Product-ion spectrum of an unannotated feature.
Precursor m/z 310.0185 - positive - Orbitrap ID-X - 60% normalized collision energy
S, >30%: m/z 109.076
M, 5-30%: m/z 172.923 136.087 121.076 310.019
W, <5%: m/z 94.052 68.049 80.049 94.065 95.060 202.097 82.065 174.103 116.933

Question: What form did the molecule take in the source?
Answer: [M+H]+
Question: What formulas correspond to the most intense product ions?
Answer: 172.923 C5H2BrO2+, 136.087 C7H10N3+, 121.076 C7H9N2+, 109.076 C6H9N2+, 94.052 C5H6N2+, 68.049 C4H6N+
Question: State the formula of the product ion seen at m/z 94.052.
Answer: C5H6N2+
Question: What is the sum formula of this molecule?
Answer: C12H12BrN3O2
Question: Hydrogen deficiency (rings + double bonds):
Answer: 8
Question: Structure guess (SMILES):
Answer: Brc1ccc(C(=O)N2CCc3ncn(C)c3C2)o1
Question: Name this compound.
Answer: 5-(5-BROMOFURAN-2-CARBONYL)-3-METHYL-3H,4H,5H,6H,7H-IMIDAZO[4,5-C]PYRIDINE
